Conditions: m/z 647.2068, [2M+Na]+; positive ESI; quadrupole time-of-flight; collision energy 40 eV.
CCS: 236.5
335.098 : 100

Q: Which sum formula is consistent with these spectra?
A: C15H15F3N2O2
